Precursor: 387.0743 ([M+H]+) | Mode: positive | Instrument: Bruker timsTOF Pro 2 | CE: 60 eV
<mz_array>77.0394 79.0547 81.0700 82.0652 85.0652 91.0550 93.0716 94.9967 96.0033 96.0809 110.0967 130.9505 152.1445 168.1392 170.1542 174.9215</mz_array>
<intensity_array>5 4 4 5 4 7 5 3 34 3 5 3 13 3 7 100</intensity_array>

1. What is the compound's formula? C16H23BrN2O2S
2. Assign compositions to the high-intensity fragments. 174.9215 C5H4BrS+, 170.1542 C10H20NO+, 152.1445 C10H18N+, 96.0033 C5H4S+, 91.0550 C7H7+
3. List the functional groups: urea, piperidine, thiophene, aryl bromide
4. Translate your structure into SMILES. O=C(NCc1ccc(Br)s1)N1CCC(C2CCCCO2)CC1
